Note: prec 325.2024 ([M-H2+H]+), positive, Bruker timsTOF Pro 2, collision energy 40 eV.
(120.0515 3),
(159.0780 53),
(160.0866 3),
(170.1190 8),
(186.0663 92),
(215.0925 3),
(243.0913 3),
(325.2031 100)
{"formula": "C19H26N4O", "rdbe": "9", "smiles": "C(=O)(Cc1ccc(-n2cnnc2)cc1)N1CC(C)(C)CC(C)(C)C1", "name": "1-(3,3,5,5-tetramethylpiperidin-1-yl)-2-[4-(4H-1,2,4-triazol-4-yl)phenyl]ethan-1-one"}
